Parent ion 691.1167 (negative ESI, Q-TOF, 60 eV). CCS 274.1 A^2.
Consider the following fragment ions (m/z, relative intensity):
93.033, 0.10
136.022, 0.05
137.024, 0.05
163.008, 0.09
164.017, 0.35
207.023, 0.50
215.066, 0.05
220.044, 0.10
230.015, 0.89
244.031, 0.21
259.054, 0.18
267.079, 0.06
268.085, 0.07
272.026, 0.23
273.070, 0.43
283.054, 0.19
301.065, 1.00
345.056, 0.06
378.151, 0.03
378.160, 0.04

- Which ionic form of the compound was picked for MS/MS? [2M-H]-
- Give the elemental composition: C16H14N2O5S
- Structure, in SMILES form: Cc1oc(CNC(=O)c2ccc3c(c2)NC(=O)CS3)cc1C(=O)O
- Title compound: 2-methyl-5-{[(3-oxo-3,4-dihydro-2H-1,4-benzothiazin-6-yl)formamido]methyl}furan-3-carboxylic acid
